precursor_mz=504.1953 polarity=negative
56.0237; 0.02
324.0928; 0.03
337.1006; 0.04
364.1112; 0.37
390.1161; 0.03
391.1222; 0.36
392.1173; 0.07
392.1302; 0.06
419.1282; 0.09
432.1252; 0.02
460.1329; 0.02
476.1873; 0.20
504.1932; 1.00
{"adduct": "[M-H]-", "formula": "C29H24FN7O", "fragments": "390.1161 C24H13FN5-", "class": "Organoheterocyclic compounds > Pyridines and derivatives > Phenylpyridines", "groups": "amide, benzene ring, pyridine, imidazole, pyrazole, aryl fluoride", "smiles": "CC(C)CC(=O)Nc1cncc(-c2ccc3[nH]nc(-c4nc5c(-c6cccc(F)c6)cncc5[nH]4)c3c2)c1", "name": "Adavivint", "instrument": "Orbitrap ID-X, MSn scans merged into one pseudo-MS2", "collision_energy": "stepped or merged NCE 20/40/60"}
